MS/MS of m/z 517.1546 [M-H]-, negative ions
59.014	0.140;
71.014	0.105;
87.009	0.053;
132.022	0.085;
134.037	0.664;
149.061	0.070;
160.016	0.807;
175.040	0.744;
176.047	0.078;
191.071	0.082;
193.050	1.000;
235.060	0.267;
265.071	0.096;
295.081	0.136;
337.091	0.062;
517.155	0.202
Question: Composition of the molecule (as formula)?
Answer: C22H30O14
Question: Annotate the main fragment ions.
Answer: 295.081 C14H15O7-, 235.060 C12H11O5-, 193.050 C10H9O4-, 175.040 C10H7O3-, 160.016 C9H4O3-, 134.037 C8H6O2-, 71.014 C3H3O2-, 59.014 C2H3O2-
Question: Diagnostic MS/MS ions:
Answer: 59.014 = acetate or sugar cross-ring ion
Question: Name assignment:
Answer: Arillatose B
Question: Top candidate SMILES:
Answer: COc1cc(C=CC(=O)OCC2OC(OC3(CO)OC(CO)C(O)C3O)C(O)C(O)C2O)ccc1O
Question: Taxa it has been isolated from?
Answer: Beta vulgaris
Question: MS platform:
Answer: Orbitrap ID-X
Question: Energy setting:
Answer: NCE 20/30/60 merged
